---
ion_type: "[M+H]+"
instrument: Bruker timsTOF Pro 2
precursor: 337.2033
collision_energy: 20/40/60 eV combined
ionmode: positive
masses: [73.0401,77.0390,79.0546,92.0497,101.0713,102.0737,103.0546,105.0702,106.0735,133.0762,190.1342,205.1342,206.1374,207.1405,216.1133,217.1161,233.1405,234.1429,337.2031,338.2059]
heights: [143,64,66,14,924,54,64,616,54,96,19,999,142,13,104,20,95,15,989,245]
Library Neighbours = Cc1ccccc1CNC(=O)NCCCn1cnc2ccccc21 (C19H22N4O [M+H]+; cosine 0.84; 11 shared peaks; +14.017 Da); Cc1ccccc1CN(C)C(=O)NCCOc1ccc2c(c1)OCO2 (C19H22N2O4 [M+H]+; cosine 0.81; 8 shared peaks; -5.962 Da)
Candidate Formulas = C17H25FN4O2 (-0.4 ppm), C20H24N4O (+3.0 ppm), C14H26F2N4O3 (-3.8 ppm), C10H22F2N10O (+4.2 ppm); 24 CHNOPSFCl formulas within 10 ppm
Formula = C20H24N4O
Smiles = Cc1nc2ccccc2n1CCCNC(=O)NC(C)c1ccccc1
